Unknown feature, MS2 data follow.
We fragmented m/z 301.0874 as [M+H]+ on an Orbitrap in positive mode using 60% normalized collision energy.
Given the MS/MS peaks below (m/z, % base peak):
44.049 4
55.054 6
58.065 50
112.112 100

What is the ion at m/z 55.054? C4H7+. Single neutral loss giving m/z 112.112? C7H5Cl2NO. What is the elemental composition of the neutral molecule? C14H18Cl2N2O. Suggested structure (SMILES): O=C(CN1CCCCCC1)Nc1cc(Cl)cc(Cl)c1.
